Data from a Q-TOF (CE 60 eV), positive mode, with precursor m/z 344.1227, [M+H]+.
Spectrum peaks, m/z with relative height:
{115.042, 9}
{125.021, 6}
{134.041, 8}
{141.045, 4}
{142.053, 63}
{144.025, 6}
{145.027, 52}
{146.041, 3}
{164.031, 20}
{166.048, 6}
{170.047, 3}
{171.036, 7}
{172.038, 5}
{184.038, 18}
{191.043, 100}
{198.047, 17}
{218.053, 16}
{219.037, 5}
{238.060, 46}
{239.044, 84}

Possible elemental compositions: C10H20ClF2N7S (-0.9 ppm), C12H18ClN7O3 (-1.6 ppm), C15H16F3N3O3 (+3.1 ppm); 71 CHNOPSFCl formulas within 10 ppm
Molecular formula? C15H16F3N3O3
Which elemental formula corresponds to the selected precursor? C15H17F3N3O3+
Please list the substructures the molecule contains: amide, alcohol, methoxy, benzene ring, pyrazole, trifluoromethyl
Proposed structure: COCC(CO)NC(=O)c1ccn(-c2cccc(C(F)(F)F)c2)n1
